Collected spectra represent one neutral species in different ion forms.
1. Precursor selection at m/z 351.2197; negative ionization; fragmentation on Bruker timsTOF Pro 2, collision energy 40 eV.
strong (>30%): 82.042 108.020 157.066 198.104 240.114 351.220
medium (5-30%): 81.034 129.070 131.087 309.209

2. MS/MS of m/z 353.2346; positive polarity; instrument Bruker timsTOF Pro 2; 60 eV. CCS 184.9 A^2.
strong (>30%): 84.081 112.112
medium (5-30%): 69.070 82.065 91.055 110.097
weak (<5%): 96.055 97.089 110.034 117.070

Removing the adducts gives 352.2270 from 351.2197 as [M-H]-, 352.2273 from 353.2346 as [M+H]+.
Question: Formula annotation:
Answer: C21H28N4O
Question: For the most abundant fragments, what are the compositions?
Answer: from the [M+H]+ precursor, 112.112 C7H14N+, 110.097 C7H12N+, 84.081 C5H10N+, 82.065 C5H8N+, 69.070 C5H9+
Question: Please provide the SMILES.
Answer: CCN1CCC(n2nccc2NC(=O)CC2CC2c2ccccc2)CC1
